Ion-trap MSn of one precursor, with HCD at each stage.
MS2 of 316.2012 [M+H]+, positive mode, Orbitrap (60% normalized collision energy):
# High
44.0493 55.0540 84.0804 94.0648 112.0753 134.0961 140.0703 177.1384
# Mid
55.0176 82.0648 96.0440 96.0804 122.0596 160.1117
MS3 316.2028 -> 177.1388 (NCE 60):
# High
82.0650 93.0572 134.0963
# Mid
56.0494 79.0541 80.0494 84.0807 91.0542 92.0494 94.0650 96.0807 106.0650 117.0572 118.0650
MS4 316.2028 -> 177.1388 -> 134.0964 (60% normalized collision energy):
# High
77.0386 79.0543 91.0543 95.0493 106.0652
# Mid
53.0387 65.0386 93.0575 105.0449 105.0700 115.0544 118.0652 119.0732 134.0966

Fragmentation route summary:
C18H26N3O2+ -(C7H9NO2)-> C11H17N2+ -(C2H5N)-> C9H12N+
Formula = C18H25N3O2
Smiles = CN1CCC(C(=O)N2CCC(Cc3cccnc3)CC2)CC1=O
